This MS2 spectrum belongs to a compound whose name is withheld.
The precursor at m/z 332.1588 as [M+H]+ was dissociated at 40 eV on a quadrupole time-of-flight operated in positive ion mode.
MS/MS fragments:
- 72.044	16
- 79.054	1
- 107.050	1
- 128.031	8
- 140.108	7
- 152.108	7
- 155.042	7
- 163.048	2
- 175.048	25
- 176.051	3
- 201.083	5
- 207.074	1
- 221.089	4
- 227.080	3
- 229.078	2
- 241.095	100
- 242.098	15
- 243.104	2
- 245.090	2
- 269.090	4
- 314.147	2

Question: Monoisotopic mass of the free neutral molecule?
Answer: 331.1508
Question: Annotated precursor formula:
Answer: C15H21F3N3O2+
Question: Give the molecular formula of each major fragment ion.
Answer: 241.095 C12H12F3N2+, 175.048 C7H6F3N2+, 140.108 C8H14NO+, 128.031 C6H4F2N+, 72.044 C3H6NO+
Question: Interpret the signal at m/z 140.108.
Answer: C8H14NO+
Question: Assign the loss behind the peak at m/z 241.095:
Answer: C3H9NO2
Question: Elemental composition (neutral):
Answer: C15H20F3N3O2
Question: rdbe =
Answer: 6
Question: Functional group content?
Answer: amide; alcohol; aniline nitrogen; pyridine; piperidine; trifluoromethyl
Question: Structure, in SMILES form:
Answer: CN(C)C(=O)CC1(O)CCCN(c2ncccc2C(F)(F)F)C1
